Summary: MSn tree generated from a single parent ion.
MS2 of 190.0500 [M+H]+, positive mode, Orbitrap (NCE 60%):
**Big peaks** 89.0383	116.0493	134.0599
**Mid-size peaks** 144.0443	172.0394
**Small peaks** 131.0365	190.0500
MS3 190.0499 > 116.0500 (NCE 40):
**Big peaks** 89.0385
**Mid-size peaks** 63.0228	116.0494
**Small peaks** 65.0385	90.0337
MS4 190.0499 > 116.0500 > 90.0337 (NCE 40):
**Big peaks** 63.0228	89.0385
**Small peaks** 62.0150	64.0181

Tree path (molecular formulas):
C10H8NO3+ -(C2H2O3)-> C8H6N+ -(C2H2)-> C6H4N+
{"formula": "C10H7NO3", "smiles": "O=C(O)c1ccc2cccnc2c1O"}
